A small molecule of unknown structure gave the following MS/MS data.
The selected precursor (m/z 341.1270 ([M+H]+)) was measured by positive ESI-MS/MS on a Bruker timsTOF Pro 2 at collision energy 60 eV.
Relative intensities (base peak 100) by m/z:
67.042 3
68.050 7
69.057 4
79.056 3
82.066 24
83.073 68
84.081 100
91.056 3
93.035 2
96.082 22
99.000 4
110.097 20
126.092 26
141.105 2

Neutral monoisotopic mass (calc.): 340.1190
Write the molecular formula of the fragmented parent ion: C16H22ClN2O4+
For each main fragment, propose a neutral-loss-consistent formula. 126.092 C7H12NO+, 110.097 C7H12N+, 96.082 C6H10N+, 84.081 C5H10N+, 83.073 C5H9N+, 82.066 C5H8N+, 69.057 C4H7N+, 68.050 C4H6N+
Assignment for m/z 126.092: C7H12NO+
Precursor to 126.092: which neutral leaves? C9H10ClNO3
Any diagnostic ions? 84.081 = tetrahydropyridinium (piperidine type)
MolecularFormula: C16H21ClN2O4
How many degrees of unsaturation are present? 7
Anyone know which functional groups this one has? carboxylic acid, amide, tertiary amine, benzene ring, piperidine, aryl chloride
What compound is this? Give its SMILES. CC(=O)NC1CCCN(CCOc2ccc(C(=O)O)cc2Cl)C1
